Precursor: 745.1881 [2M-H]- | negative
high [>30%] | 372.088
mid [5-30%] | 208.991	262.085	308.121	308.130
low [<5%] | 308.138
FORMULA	C17H18F3NO3S
SMILES	CCOCc1ccc(CNS(=O)(=O)c2ccc(C(F)(F)F)cc2)cc1
NAME	N-{[4-(ethoxymethyl)phenyl]methyl}-4-(trifluoromethyl)benzene-1-sulfonamide
INSTRUMENT	Bruker timsTOF Pro 2
COLLISION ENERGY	stepped 20/40/60 eV
CCS	259.0
